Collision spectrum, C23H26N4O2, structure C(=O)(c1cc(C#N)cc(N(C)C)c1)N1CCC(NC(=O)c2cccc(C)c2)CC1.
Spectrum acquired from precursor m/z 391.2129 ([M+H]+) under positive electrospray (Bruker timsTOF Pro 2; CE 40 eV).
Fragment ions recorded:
**+++ (>30%)** 119.050 [C8H7O+]
**++ (5-30%)** 91.055 [C7H7+], 173.072 [C10H9N2O+], 145.077 [C9H9N2+]
